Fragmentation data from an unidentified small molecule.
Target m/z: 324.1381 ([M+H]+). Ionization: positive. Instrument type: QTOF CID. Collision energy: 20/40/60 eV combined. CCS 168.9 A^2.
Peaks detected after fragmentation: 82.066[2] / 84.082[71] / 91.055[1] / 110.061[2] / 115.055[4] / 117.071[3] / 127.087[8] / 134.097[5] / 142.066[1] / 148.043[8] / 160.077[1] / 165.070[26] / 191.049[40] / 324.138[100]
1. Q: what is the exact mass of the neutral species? 323.1304
2. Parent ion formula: C15H22N3O3S+
3. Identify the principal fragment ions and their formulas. 148.043 C5H10NO2S+; 134.097 C9H12N+; 127.087 C6H11N2O+; 115.055 C9H7+; 84.082 C5H10N+
4. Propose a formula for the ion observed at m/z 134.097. C9H12N+
5. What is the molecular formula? C15H21N3O3S
6. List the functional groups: sulfonamide, urea, benzene ring, piperidine
7. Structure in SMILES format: C=C(CNC(=O)N1CCCC(S(N)(=O)=O)C1)c1ccccc1
